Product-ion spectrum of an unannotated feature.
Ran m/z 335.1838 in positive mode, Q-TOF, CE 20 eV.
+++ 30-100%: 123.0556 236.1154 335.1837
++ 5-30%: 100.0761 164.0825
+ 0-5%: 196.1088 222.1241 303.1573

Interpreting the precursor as [M+H]+ gives M = 335.1838 - 1.0073, i.e. 334.1765 Da.
10 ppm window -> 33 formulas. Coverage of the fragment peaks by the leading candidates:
C12H23FN6O4 +0.1 ppm, 98%
C15H22N6O3 +3.5 ppm, 100%
C13H24F2N6S +4.2 ppm, 99%
C10H20F2N10O -7.3 ppm, 100%
Coverage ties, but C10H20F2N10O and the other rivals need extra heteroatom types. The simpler C15H22N6O3 is right (+3.5 ppm; RDBE 8).
Explained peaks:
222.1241 C11H16N3O2+, loss of C4H7N3O
164.0825 C8H10N3O+, loss of C7H13N3O2
123.0556 C6H7N2O+, loss of C9H16N4O2
100.0761 C5H10NO+, loss of C10H13N5O2
The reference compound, CCn1c(C2CC(OC)CN2C(=O)c2cn(C)nc2C)n[nH]c1=O, has the formula C15H22N6O3.
